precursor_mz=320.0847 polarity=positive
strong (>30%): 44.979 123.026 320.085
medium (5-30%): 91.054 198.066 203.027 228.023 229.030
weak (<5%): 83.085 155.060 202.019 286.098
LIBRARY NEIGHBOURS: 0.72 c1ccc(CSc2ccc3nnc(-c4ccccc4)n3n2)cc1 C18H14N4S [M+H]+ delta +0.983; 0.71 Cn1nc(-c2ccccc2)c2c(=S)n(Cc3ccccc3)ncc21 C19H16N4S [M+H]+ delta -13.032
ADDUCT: [M+H]+
CANDIDATE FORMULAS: C17H15ClFNO2 (-0.3 ppm), C18H13N3OS (-1.6 ppm), C11H10FN9S (+3.2 ppm), C12H15ClF5NO (+3.7 ppm), C9H21NO7S2 (+4.6 ppm); 31 CHNOPSFCl formulas within 5 ppm
FORMULA: C18H13N3OS
FRAGMENTS: 229.030 C11H7N3OS+; 198.066 C11H8N3O+; 123.026 C7H7S+; 91.054 C7H7+; 44.979 CHS+
DIAGNOSTIC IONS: 91.054 = benzyl/tropylium
SMILES: O=c1c2ccccc2nc2ccc(SCc3ccccc3)nn12
INSTRUMENT: Orbitrap ID-X
COLLISION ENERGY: stepped or merged NCE 20/45/60
